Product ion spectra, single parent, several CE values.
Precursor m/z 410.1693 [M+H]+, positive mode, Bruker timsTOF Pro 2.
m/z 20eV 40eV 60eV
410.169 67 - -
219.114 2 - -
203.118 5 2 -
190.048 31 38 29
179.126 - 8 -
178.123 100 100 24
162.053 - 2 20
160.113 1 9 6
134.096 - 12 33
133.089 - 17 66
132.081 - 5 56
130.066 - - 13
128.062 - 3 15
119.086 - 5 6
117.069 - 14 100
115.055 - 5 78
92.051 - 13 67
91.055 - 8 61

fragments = 190.048 C8H7F3NO+; 162.053 C7H7F3N+; 134.096 C9H12N+; 133.089 C9H11N+; 132.081 C9H10N+; 117.069 C9H9+
formula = C20H22F3N3O3
smiles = CC1(c2ccccc2)CN(C(=O)NCc2cccnc2OCC(F)(F)F)CCO1
